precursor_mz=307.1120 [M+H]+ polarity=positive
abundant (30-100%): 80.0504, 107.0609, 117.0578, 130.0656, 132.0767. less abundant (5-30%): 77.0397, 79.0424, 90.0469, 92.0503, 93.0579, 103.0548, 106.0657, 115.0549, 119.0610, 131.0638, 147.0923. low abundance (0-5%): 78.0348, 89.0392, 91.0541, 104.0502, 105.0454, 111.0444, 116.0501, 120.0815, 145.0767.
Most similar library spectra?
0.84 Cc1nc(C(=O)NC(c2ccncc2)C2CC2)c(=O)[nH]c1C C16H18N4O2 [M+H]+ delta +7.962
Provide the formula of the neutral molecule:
C15H18N2O3S
Compound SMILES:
Cc1cc(S(=O)(=O)NC(c2cccnc2)C2CC2)c(C)o1
Instrument:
Bruker timsTOF Pro 2
Which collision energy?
60 eV
CCS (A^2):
173.0
